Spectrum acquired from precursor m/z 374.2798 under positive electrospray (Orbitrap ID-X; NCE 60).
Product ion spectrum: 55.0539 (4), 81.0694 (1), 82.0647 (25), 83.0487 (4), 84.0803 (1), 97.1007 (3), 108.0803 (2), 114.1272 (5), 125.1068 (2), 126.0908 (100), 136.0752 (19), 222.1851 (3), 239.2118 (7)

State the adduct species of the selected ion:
[M+H]+
Which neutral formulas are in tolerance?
C22H35N3O2 (-1.1 ppm), C17H35F4N3O (+2.4 ppm), C15H35N9S (-2.9 ppm); 7 CHNOPSFCl formulas within 5 ppm
Molecular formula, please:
C22H35N3O2
Precursor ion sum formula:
C22H36N3O2+
Fragment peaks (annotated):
239.2118 C14H27N2O+, 222.1851 C14H24NO+, 136.0752 C8H10NO+, 126.0908 C7H12NO+, 114.1272 C7H16N+, 83.0487 C5H7O+, 82.0647 C5H8N+, 55.0539 C4H7+
Which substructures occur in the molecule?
amide; piperidine
SMILES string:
Cc1[nH]c(C(=O)N2CCC(CC(=O)NC3CCCCCC3)CC2)c(C)c1C
